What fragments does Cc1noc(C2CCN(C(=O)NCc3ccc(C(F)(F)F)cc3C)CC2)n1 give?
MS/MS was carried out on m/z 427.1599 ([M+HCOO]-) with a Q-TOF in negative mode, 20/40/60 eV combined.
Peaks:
159.042 <8> <C8H6F3->
166.099 <4> <C8H12N3O->
186.053 <8> <C9H7F3N->
214.048 <13> <C10H7F3NO->
381.154 <100> <C18H20F3N4O2->
